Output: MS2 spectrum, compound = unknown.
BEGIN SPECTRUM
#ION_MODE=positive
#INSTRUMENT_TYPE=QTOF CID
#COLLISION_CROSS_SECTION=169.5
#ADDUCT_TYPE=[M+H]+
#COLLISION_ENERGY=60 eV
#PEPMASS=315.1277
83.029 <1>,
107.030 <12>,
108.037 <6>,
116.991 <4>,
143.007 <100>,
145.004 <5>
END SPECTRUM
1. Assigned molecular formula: C15H20ClFN2O2
2. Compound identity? 1-[(3-chloro-2-fluorophenyl)methyl]-2-(methoxymethyl)-N-methylpyrrolidine-2-carboxamide
3. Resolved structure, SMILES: N1(Cc2cccc(Cl)c2F)CCCC1(COC)C(=O)NC
